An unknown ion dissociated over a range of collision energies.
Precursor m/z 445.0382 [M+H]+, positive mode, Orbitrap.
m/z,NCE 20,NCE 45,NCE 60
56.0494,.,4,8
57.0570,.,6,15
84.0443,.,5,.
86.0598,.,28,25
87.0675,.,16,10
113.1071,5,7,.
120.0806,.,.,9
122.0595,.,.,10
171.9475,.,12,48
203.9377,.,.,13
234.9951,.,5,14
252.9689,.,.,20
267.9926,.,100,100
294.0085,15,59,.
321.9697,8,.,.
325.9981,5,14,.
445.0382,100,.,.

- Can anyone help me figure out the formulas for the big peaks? 294.0085 C14H10Cl2NO2+, 122.0595 C7H8NO+, 87.0675 C4H9NO+, 86.0598 C4H8NO+, 57.0570 C3H7N+
- What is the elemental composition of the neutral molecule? C18H18Cl2N2O5S
- Please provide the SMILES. COc1ccc(NC(=O)c2cc(S(=O)(=O)N3CCOCC3)c(Cl)cc2Cl)cc1
